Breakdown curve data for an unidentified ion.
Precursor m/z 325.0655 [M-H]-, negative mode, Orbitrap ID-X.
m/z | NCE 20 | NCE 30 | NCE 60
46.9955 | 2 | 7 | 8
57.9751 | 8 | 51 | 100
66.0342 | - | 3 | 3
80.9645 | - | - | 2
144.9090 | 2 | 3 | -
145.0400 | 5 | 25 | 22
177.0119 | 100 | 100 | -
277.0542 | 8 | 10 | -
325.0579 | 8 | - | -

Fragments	145.0400 C8H5N2O-
Formula	C17H14N2O3S
Smiles	Cc1ccc(O)c(C(=O)CSc2nnc(-c3ccccc3)o2)c1
